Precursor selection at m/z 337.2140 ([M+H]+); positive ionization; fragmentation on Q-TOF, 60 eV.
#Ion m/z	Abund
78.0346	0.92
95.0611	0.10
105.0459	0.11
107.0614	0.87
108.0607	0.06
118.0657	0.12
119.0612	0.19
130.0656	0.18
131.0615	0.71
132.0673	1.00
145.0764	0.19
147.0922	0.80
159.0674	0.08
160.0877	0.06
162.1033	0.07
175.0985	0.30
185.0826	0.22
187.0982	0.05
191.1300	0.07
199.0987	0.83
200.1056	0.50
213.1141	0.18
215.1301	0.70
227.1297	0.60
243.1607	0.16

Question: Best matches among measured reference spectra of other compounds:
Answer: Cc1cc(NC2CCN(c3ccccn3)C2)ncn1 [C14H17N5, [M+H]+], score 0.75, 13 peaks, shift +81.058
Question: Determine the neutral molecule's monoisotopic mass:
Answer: 336.2062
Question: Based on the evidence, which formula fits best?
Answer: C19H24N6
Question: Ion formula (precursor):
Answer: C19H25N6+
Question: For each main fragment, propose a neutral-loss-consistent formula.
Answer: 199.0987 C11H11N4+; 147.0922 C9H11N2+; 132.0673 C8H8N2+; 107.0614 C6H7N2+; 78.0346 C5H4N+
Question: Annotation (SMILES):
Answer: c1ccc(N2CCC(Nc3nccn4nc(C(C)(C)C)cc34)C2)nc1
Question: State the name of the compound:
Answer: N-{2-tert-butylpyrazolo[1,5-a]pyrazin-4-yl}-1-(pyridin-2-yl)pyrrolidin-3-amine
